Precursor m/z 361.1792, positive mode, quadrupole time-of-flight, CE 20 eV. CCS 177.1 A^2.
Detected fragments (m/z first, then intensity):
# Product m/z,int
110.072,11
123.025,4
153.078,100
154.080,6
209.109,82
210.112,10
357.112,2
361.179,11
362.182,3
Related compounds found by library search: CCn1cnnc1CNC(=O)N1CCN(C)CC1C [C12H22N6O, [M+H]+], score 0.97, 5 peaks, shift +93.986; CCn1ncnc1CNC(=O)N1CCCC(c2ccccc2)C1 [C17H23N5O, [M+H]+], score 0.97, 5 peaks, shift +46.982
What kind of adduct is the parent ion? [M+H]+
Formula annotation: C17H21FN6O2
Assign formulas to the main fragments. 209.109 C11H14FN2O+, 123.025 C7H4FO+, 110.072 C5H8N3+
Elucidated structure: CC(NC(=O)N1CCN(C(=O)c2ccc(F)cc2)CC1)c1ncnn1C
